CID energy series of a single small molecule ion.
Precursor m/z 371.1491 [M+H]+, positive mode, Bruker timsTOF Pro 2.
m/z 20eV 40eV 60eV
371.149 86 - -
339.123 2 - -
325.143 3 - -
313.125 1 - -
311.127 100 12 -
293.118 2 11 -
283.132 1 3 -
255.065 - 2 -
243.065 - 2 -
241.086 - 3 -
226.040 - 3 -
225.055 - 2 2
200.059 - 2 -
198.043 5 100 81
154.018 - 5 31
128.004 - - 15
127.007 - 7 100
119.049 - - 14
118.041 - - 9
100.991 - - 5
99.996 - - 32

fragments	311.127 C14H20ClN4O2+, 293.118 C14H18ClN4O+, 198.043 C8H9ClN3O+, 154.018 C6H5ClN3+
formula	C16H23ClN4O4
smiles	C(C)(C)CC(NC(=O)c1nc(N2CCOCC2)ncc1Cl)C(=O)OC
